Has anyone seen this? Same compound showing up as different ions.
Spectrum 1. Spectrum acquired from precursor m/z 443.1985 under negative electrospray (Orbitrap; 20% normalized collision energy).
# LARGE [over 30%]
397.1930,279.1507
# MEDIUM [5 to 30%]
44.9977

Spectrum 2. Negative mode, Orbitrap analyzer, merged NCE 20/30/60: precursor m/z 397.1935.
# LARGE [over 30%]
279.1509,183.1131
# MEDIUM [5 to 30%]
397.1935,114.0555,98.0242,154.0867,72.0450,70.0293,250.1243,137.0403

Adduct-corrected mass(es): 398.2003 from 443.1985 as [M+HCOO]-, 398.2008 from 397.1935 as [M-H]-.
Formula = C23H27FN2O3
Fragments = from the [M+HCOO]- precursor, 397.1930 C23H26FN2O3-
Smiles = CC(O)(CNC(=O)C1CCCN(C(=O)Cc2ccccc2)C1)c1ccc(F)cc1
